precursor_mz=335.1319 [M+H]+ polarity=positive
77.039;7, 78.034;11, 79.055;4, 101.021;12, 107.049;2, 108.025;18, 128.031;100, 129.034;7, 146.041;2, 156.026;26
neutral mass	334.1241
candidate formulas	C16H16F2N4O2 (+1.5 ppm), C21H19ClN2 (+2.8 ppm), C14H22O9 (-5.3 ppm), C13H26ClF2O3P (-9.0 ppm); 68 CHNOPSFCl formulas within 10 ppm
formula	C16H16F2N4O2
precursor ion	C16H17F2N4O2+
smiles	Cc1nnc(C23CCC2CCN3C(=O)c2ccc(C(F)F)nc2)o1
instrument	Bruker timsTOF Pro 2
collision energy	60 eV
ccs	179.6
